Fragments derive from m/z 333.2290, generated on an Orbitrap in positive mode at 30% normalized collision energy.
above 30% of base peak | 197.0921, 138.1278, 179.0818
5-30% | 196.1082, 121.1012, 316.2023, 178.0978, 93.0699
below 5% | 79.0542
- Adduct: [M+H]+
- Which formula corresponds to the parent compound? C18H28N4O2
- Detected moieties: amide; primary amine; pyrimidine
- Putative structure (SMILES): Cc1nc(C(C)C)[nH]c(=O)c1C(=O)NC1C2CCCC1CC(N)C2
